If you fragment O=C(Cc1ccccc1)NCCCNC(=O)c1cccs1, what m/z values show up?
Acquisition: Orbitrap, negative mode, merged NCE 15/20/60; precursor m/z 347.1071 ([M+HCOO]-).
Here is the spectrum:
| m/z | rel. int. |
|---|---|
| 41.9981 | 14 |
| 44.9978 | 38 |
| 82.9956 | 23 |
| 91.0547 | 3 |
| 183.0598 | 9 |
| 217.0985 | 10 |
| 301.1021 | 100 |
